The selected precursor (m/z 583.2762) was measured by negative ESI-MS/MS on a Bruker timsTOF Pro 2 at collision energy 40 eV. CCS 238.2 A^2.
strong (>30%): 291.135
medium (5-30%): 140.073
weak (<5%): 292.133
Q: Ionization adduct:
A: [2M-H]-
Q: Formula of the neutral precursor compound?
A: C15H20N2O4
Q: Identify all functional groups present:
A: carboxylic acid, amide
Q: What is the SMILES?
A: Cc1noc(C)c1CCC(=O)NC1CC(C(=O)O)C2CC12
Q: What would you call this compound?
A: rac-(1R,2R,4S,5S)-4-[3-(3,5-dimethyl-1,2-oxazol-4-yl)propanamido]bicyclo[3.1.0]hexane-2-carboxylic acid
